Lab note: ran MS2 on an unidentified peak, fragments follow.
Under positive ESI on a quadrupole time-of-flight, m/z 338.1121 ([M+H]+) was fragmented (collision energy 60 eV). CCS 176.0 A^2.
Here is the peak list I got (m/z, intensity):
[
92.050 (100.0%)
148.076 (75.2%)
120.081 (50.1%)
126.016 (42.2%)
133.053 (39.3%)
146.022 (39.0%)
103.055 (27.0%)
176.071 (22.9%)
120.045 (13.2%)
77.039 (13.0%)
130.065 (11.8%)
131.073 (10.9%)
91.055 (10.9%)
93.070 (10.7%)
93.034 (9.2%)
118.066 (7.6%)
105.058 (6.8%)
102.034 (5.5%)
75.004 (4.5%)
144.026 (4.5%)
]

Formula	C16H14F3N3O2
Smiles	CCC(=O)Nc1cccc(C(=O)Nc2cccc(C(F)(F)F)n2)c1
